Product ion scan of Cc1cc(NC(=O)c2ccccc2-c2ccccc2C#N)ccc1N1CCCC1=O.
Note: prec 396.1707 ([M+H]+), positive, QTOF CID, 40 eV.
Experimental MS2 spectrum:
strong (>30%): 206.061
medium (5-30%): 178.066
Ion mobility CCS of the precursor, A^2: 187.6
